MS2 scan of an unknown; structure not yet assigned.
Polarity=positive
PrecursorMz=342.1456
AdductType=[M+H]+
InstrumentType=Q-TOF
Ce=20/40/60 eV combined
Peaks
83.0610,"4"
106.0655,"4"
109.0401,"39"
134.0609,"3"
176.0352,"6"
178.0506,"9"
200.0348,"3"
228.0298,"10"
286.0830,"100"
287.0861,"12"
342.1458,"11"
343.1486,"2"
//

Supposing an [M+H]+ ion, M works out to 342.1456 - 1.0073 = 341.1383 Da.
Exam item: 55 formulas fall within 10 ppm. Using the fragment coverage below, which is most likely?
C11H19N9O2S +0.2 ppm, 92%
C18H19N3O4 +2.2 ppm, 92%
C16H21F2N3OS +2.9 ppm, 92%
C13H20ClN7O2 +4.8 ppm, 92%
Equal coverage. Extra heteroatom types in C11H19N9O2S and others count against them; C18H19N3O4 stands (+2.2 ppm, RDBE 11).
Can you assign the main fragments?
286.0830 C14H12N3O4+, loss of butene (C4H8)
178.0506 C9H8NO3+, loss of C9H12N2O
176.0352 C9H6NO3+, loss of C9H14N2O
109.0401 C5H5N2O+, loss of C13H15NO3
106.0655 C7H8N+, loss of C11H12N2O4
83.0610 C4H7N2+, loss of C14H13NO4
Result: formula C18H19N3O4, SMILES Cc1c(C(=O)Nc2ccc3oc(C(=O)O)cc3c2)cnn1C(C)(C)C
